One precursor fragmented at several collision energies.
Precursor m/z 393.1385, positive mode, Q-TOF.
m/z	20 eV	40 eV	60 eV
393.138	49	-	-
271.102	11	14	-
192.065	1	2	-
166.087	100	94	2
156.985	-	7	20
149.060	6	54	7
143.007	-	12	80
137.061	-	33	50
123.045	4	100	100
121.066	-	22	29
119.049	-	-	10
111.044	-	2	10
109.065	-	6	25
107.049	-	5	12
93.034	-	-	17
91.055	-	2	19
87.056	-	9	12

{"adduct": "[M+H]+", "fragments": "271.102 C13H17ClFN2O+; 119.049 C8H7O+; 111.044 C6H7O2+; 109.065 C7H9O+; 107.049 C7H7O+; 93.034 C6H5O+; 91.055 C7H7+; 87.056 C3H7N2O+", "formula": "C20H22ClFN2O3", "smiles": "CC(C)(CNC(=O)N1CCOc2cc(O)ccc2C1)c1ccc(F)cc1Cl"}
